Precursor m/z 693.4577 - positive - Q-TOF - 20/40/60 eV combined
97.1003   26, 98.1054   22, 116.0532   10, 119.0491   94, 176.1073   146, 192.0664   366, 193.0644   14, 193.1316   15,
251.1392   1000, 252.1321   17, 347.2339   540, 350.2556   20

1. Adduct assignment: [2M+H]+
2. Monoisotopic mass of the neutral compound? 346.2256
3. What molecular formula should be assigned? C20H30N2O3
4. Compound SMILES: CC(C)NC(=O)c1cccc(CNC(=O)COC2CCCCC2C)c1
